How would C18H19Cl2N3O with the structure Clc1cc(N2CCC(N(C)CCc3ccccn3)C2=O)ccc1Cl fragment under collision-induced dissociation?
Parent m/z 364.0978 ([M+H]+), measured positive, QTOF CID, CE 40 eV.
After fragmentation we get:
Small, up to 5%	164.0268 [C9H7ClN+]
Medium, 5 to 30%	227.9984 [C10H8Cl2NO+] 70.0660 [C4H8N+] 200.0034 [C9H8Cl2N+] 171.9720 [C7H4Cl2N+] 106.0656 [C7H8N+]
Large, over 30%	271.0404 [C12H13Cl2N2O+] 243.0455 [C11H13Cl2N2+] 72.0816 [C4H10N+]
CCS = 186.7
